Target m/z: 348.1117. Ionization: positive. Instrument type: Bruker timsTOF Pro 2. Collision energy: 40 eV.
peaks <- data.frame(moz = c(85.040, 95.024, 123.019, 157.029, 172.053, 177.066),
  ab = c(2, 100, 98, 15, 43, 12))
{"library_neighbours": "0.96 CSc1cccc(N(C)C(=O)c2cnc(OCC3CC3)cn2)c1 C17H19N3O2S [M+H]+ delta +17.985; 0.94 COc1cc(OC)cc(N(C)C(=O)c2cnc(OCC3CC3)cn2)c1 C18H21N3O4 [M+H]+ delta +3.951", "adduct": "[M+H]+", "candidate_formulas": "C17H18ClN3O3 (+2.2 ppm), C13H11F2N9O (-3.0 ppm), C8H23ClN7O2PS (-4.6 ppm); 83 CHNOPSFCl formulas within 10 ppm", "formula": "C17H18ClN3O3", "groups": "amide, methoxy, benzene ring, aryl chloride", "smiles": "COc1ccc(Cl)cc1N(C)C(=O)c1cnc(OCC2CC2)cn1"}
